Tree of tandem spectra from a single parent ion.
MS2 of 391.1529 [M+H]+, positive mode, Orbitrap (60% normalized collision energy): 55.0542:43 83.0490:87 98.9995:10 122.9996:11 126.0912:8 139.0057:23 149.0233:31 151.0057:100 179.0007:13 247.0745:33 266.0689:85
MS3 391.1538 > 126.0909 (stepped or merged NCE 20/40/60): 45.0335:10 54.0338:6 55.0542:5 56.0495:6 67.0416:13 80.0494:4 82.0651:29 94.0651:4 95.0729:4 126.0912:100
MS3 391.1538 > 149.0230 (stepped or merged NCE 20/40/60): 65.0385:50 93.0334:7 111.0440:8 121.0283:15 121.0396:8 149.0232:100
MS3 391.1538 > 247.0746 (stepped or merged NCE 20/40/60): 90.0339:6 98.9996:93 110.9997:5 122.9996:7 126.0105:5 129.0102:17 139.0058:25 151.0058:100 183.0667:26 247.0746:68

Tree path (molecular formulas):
C19H24ClN4O3+ -(C12H12ClN3O2)-> C7H12NO+
C19H24ClN4O3+ -(C7H12O3)-> C12H12ClN4+
What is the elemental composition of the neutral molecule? C19H23ClN4O3
What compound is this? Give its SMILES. CCCc1nc(C(=O)N2CCOCC23CCOC3)nn1-c1ccccc1Cl
